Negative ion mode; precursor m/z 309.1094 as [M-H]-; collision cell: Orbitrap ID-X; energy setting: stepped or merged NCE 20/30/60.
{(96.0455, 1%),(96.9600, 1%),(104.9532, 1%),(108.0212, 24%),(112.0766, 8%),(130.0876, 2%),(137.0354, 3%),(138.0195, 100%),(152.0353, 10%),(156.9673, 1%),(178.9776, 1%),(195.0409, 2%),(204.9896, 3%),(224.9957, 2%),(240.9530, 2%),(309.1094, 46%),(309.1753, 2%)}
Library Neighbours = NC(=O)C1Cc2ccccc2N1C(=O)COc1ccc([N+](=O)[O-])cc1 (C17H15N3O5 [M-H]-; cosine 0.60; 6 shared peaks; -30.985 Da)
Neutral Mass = 310.1165
Candidate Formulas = C13H24FO3PS (-0.3 ppm), C14H18N2O6 (+0.6 ppm), C20H16F2O (-0.8 ppm), C12H23O7P (-4.7 ppm); 24 CHNOPSFCl formulas within 5 ppm
Formula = C14H18N2O6
Fragments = 152.0353 C7H6NO3-; 138.0195 C6H4NO3-; 112.0766 C6H10NO-; 108.0212 C6H4O2-
Groups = carboxylic acid; amide; nitro; benzene ring
Smiles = CC(C)(CCC(=O)O)NC(=O)COc1ccc([N+](=O)[O-])cc1
